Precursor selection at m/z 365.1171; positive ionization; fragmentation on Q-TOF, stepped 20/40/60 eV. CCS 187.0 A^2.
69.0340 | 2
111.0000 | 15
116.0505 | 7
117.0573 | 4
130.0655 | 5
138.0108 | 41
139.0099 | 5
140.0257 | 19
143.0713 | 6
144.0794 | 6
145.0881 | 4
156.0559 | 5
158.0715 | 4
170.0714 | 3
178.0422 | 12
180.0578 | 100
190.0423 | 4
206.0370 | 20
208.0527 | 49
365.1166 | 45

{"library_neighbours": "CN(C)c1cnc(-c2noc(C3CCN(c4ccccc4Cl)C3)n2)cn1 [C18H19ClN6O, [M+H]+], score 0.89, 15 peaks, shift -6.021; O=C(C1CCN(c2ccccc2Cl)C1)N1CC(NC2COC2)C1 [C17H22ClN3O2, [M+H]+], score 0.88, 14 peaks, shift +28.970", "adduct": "[M+H]+", "candidate_formulas": "C20H17ClN4O (+2.0 ppm), C20H19F3OS (-2.9 ppm), C15H25O6PS (-3.1 ppm); 125 CHNOPSFCl formulas within 10 ppm", "formula": "C20H17ClN4O", "fragments": "180.0578 C10H11ClN+; 178.0422 C10H9ClN+; 140.0257 C7H7ClN+; 138.0108 C7H5ClN+; 111.0000 C6H4Cl+", "smiles": "Clc1ccccc1N1CCC(c2nc(-c3cccc4[nH]ccc34)no2)C1", "name": "4-{5-[1-(2-chlorophenyl)pyrrolidin-3-yl]-1,2,4-oxadiazol-3-yl}-1H-indole"}
